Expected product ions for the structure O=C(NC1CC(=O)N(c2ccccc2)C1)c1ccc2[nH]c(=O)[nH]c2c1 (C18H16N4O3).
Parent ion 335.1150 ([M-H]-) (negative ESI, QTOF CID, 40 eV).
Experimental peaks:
mass/charge	relative abundance %
133.0409	54
158.0363	21
176.0466	100
335.1156	2
CCS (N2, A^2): 192.3
